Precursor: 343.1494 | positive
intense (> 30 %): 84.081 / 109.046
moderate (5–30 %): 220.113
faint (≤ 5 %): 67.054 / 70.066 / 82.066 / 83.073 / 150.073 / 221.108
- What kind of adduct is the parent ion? [M+H]+
- Calc. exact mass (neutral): 342.1413
- Possible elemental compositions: C16H20F6O (+0.8 ppm), C16H23FN2O3S (+2.3 ppm), C12H22F3N4O2P (-3.3 ppm), C19H22N2O2S (+5.6 ppm); 63 CHNOPSFCl formulas within 10 ppm
- Provide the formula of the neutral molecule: C16H23FN2O3S
- Give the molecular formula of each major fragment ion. 220.113 C13H15FNO+; 150.073 C9H9FN+; 109.046 C7H6F+; 84.081 C5H10N+
- Compound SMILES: CCS(=O)(=O)N(C)C1CCN(C(=O)Cc2cccc(F)c2)CC1
- Instrument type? Bruker timsTOF Pro 2
- Collision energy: 40 eV
- CCS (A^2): 174.3
